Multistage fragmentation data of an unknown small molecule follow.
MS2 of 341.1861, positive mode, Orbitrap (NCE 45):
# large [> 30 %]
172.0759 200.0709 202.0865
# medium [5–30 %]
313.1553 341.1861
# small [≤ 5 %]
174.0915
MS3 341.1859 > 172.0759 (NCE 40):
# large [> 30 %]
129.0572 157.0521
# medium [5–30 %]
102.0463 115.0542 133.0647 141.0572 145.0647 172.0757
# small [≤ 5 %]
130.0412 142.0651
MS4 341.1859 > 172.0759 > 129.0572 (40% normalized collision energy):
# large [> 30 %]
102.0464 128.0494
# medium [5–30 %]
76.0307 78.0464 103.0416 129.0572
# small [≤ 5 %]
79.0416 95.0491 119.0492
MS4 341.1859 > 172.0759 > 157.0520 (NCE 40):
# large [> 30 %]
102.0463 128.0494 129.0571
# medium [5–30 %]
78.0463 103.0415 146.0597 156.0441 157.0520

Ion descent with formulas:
C20H25N2O3+ -(C9H15NO2)-> C11H10NO+ -(C2H3O)-> C9H7N+
C20H25N2O3+ -(C9H15NO2)-> C11H10NO+ -(CH3)-> C10H7NO+
Q: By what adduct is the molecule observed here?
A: [M+H]+
Q: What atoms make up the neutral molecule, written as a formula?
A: C20H24N2O3
Q: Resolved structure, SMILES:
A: COc1ccc2nc(C)c(C(=O)N3CCOCC4(CCC4)C3)cc2c1
